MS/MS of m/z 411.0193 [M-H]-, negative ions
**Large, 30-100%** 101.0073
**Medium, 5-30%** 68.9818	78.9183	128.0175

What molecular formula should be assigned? C17H18BrFN2O2S. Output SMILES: COCc1ncsc1C(=O)NC(CC1CC1)c1cc(F)cc(Br)c1. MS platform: Bruker timsTOF Pro 2. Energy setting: 40 eV. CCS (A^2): 189.2.
